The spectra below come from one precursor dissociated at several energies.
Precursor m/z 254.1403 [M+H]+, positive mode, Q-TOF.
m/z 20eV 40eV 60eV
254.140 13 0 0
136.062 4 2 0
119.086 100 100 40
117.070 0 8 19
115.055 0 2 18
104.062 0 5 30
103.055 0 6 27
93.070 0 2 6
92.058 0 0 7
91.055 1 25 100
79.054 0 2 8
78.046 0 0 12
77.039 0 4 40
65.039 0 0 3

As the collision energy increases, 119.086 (C9H11+) gives way to 91.055 (C7H7+) as the dominant ion.
Q: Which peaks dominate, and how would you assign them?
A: 119.086 C9H11+; 117.070 C9H9+; 104.062 C8H8+; 103.055 C8H7+; 91.055 C7H7+; 77.039 C6H5+
Q: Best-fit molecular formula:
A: C14H15N5
Q: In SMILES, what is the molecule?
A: Cc1ccc(C)c(Cn2cnc3c(N)ncnc32)c1
